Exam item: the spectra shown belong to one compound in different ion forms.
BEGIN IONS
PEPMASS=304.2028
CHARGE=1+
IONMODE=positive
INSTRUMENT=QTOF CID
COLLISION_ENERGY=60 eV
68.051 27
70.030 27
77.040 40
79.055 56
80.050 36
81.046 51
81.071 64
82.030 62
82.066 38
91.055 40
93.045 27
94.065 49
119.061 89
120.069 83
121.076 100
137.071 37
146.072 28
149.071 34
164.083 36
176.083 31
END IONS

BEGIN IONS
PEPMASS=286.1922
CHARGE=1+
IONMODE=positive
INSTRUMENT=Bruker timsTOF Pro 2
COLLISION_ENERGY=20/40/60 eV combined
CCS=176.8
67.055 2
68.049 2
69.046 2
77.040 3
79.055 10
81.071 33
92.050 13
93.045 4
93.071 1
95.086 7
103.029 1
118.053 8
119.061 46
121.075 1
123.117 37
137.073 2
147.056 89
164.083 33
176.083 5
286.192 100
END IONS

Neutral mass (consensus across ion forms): 303.1955 from 304.2028 as [M+H]+; 303.1955 from 286.1922 as [M+H-H2O]+
From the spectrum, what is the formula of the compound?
C17H25N3O2
Major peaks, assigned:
from the [M+H-H2O]+ precursor, 164.083 C8H10N3O+; 147.056 C8H7N2O+; 123.117 C9H15+; 119.061 C7H7N2+; 81.071 C6H9+
Assigned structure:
CC1(C)CCC(O)(CNC(=O)c2cnc(C3CC3)nc2)CC1
